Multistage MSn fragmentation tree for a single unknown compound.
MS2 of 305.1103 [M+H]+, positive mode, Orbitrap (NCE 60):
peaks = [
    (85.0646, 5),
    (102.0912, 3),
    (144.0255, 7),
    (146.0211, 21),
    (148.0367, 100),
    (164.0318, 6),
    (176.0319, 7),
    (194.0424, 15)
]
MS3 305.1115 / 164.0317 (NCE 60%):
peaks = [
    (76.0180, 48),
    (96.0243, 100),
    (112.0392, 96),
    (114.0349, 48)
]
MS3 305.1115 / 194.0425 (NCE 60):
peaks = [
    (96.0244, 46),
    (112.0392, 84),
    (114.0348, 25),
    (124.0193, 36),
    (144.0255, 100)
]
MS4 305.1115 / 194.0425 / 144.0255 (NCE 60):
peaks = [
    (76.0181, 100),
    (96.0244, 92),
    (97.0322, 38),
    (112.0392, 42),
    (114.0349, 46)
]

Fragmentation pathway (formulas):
C13H16F3N2O3+, minus C7H11NO2 gives C6H5F3NO+
formula: C13H15F3N2O3
smiles: O=C(Cn1cccc(C(F)(F)F)c1=O)NCC1CCCO1
